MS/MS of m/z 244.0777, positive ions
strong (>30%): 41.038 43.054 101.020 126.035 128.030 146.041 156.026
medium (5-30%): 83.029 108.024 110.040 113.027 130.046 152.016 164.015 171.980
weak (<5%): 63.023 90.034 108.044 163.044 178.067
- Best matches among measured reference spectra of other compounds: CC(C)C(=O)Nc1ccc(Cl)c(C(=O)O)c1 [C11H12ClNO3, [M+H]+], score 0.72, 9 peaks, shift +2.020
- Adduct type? [M+H]+
- What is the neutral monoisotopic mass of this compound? 243.0707
- Write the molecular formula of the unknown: C11H11F2NO3
- State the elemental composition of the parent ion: C11H12F2NO3+
- Notes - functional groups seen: carboxylic acid; amide; benzene ring; aryl fluoride
- Translate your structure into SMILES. CC(C)C(=O)Nc1cc(C(=O)O)c(F)cc1F
- Instrument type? Orbitrap ID-X
- CE: NCE 60%
